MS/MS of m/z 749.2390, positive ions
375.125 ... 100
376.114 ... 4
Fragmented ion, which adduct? [2M+H]+. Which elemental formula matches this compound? C16H18N6O3S. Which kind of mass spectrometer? Bruker timsTOF Pro 2. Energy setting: 20 eV. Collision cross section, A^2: 261.3.
